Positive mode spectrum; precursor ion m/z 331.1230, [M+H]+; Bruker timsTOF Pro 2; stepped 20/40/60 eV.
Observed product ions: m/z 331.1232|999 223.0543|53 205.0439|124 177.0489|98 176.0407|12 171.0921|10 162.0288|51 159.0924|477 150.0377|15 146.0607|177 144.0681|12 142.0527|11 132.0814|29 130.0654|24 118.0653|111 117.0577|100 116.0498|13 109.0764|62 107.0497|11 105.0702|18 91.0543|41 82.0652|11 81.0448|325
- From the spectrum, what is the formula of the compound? C16H18N4O2S
- What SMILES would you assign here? Cc1cccc(-n2ccnc2S(=O)(=O)CCCc2cn[nH]c2)c1
